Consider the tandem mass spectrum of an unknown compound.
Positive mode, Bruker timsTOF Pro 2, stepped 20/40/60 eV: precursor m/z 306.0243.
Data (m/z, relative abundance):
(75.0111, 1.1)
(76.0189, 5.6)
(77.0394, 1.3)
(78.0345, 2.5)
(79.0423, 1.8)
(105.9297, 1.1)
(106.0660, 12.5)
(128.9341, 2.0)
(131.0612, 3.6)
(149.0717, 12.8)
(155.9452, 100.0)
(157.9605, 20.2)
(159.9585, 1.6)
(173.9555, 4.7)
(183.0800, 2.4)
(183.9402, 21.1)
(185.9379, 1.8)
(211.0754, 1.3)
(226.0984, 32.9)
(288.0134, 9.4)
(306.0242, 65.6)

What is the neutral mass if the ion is [M+H]+? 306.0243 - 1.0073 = 305.0170 Da.
The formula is C13H12BrN3O (+2.1 ppm, RDBE 9).
Proposed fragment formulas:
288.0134 C13H11BrN3+, loss of water (H2O)
226.0984 C13H12N3O+, loss of hydrogen bromide (BrH)
183.9402 C6H3BrNO+, loss of C7H10N2
157.9605 C5H5BrN+, loss of C8H8N2O
155.9452 C5H3BrN+, loss of C8H10N2O
149.0717 C8H9N2O+, loss of C5H4BrN
131.0612 C8H7N2+, loss of C5H6BrNO
106.0660 C7H8N+, loss of C6H5BrN2O
76.0189 C5H2N+, loss of C8H11BrN2O
Record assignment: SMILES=CCc1cccnc1NC(=O)c1ncccc1Br; formula=C13H12BrN3O
